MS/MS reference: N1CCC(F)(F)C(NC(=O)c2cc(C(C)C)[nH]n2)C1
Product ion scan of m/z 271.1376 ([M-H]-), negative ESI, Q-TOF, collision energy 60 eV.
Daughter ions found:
Big peaks [above 30% of base peak]	109.0772,118.0417,131.0484,186.0669
Mid-size peaks [5-30%]	93.0456,134.0717,135.0557,202.0986
